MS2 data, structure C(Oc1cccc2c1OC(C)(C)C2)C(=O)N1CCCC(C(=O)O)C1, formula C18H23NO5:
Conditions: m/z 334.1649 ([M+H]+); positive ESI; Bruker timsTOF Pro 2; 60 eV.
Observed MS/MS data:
77.039 17 C6H5+
79.055 10 C6H7+
82.065 24 C5H8N+
84.081 100 C5H10N+
91.055 30 C7H7+
94.066 8 C6H8N+
99.045 9 C5H7O2+
103.055 12 C8H7+
107.050 13 C7H7O+
110.061 20 C6H8NO+
126.092 70 C7H12NO+
128.072 32 C6H10NO2+
131.050 13 C9H7O+
135.045 50 C8H7O2+
142.087 9 C7H12NO2+
149.060 16 C9H9O2+
